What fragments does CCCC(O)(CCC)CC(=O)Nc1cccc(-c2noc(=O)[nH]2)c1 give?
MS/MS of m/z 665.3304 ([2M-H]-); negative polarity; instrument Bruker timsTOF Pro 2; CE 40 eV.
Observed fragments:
| m/z | rel. int. |
|---|---|
| 132.0564 | 15 |
| 176.0467 | 61 |
| 218.0574 | 100 |
| 332.1617 | 80 |
Ion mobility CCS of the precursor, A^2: 274.4
